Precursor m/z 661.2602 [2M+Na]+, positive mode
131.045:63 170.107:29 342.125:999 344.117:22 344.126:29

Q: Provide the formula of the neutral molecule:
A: C16H21N3O2S
Q: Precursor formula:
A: C32H42N6NaO4S2+
Q: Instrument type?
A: Bruker timsTOF Pro 2
Q: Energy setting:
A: stepped 20/40/60 eV
Q: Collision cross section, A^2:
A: 260.9
